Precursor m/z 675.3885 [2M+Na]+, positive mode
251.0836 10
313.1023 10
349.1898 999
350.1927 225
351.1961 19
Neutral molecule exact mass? 326.1994. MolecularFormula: C20H26N2O2. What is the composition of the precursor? C40H52N4NaO4+. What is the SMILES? Cc1ccc(C(=O)N2CCCC(CO)(Cc3ccccc3)C2)n1C. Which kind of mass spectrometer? Bruker timsTOF Pro 2. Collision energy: stepped 20/40/60 eV. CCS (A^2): 254.8.
